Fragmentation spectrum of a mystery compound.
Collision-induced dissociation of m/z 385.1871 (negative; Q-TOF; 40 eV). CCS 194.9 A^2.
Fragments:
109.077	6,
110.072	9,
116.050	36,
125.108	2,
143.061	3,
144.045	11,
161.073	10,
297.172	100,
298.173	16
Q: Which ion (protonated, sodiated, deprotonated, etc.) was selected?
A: [M+HCOO]-
Q: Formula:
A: C19H24N4O2
Q: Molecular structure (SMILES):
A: CC(=O)N1c2ccccc2CC1C(=O)NC(C)c1cnn(C(C)C)c1
